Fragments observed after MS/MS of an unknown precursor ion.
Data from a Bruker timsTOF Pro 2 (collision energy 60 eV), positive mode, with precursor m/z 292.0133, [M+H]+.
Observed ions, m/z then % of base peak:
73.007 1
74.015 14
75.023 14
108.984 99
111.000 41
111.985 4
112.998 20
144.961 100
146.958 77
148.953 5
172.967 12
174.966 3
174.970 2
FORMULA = C11H11Cl2NO4
NAME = (2R)-2-[2-(3,5-dichlorophenoxy)acetamido]propanoic acid
SMILES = CC(NC(=O)COc1cc(Cl)cc(Cl)c1)C(=O)O
